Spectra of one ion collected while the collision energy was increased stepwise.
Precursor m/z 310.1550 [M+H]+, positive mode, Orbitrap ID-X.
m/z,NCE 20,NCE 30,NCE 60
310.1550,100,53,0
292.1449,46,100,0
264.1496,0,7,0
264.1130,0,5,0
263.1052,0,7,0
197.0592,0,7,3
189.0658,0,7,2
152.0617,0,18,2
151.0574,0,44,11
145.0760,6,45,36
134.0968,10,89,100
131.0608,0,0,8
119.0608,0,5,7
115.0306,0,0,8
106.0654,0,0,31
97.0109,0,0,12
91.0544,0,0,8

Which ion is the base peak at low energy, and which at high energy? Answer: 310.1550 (C18H20N3O2+) and 134.0968 (C9H12N+), respectively.
{"fragments": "292.1449 C18H18N3O+, 145.0760 C9H9N2+, 134.0968 C9H12N+, 106.0654 C7H8N+", "formula": "C18H19N3O2", "smiles": "CCN(C(=O)Cn1c(CO)nc2ccccc21)c1ccccc1"}
